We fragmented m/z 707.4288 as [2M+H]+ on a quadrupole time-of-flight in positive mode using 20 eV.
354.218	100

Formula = C21H27N3O2
Fragments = 354.218 C21H28N3O2+
